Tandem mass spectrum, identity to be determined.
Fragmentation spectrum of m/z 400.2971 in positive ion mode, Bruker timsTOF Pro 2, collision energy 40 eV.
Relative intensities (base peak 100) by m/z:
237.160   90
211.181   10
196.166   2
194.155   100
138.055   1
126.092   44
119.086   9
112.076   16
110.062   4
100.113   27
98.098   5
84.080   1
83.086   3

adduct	[M+H]+
formula	C24H37N3O2
name	4-(azepane-1-carbonyl)-N-{2-[4-(propan-2-yl)phenyl]ethyl}piperidine-1-carboxamide
smiles	CC(C)c1ccc(CCNC(=O)N2CCC(C(=O)N3CCCCCC3)CC2)cc1
